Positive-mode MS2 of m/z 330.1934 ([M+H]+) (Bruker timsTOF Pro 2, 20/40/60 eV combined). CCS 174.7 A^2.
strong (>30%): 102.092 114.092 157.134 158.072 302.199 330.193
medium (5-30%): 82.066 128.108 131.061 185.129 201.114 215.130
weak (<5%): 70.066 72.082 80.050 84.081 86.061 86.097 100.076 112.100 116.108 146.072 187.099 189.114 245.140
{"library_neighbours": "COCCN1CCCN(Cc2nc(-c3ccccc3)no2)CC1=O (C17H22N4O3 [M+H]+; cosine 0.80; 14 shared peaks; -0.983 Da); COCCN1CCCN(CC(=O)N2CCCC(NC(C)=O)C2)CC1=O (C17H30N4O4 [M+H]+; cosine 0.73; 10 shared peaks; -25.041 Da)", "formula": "C17H23N5O2", "groups": "lactam; methoxy; tertiary amine; benzene ring", "smiles": "c1nc(CN2CCCN(CCOC)C(=O)C2)n(-c2ccccc2)n1"}
